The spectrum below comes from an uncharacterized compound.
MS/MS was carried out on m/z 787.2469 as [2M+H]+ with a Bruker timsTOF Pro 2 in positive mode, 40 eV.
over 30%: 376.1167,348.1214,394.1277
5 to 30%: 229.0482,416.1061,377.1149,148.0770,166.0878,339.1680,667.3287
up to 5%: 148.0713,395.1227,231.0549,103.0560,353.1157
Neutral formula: C20H18F3NO4. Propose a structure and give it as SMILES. O=C(O)C(CNC(=O)C1CC1c1ccccc1OC(F)(F)F)c1ccccc1. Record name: 2-phenyl-3-({2-[2-(trifluoromethoxy)phenyl]cyclopropyl}formamido)propanoic acid.
